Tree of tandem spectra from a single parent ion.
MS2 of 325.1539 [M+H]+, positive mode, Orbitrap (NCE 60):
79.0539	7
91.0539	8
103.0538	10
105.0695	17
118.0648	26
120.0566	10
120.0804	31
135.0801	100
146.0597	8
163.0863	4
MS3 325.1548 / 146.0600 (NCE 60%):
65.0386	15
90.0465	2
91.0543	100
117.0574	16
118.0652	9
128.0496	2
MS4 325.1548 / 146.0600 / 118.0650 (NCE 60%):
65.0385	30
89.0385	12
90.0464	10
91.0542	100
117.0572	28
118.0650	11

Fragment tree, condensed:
C19H21N2O3+, minus C10H13NO2 gives C9H8NO+, minus CO gives C8H8N+
formula	C19H20N2O3
smiles	COc1cc(CC(=O)Nc2cccc3c2CCNC3=O)ccc1C
name	2-(3-methoxy-4-methylphenyl)-N-(1-oxo-1,2,3,4-tetrahydroisoquinolin-5-yl)acetamide
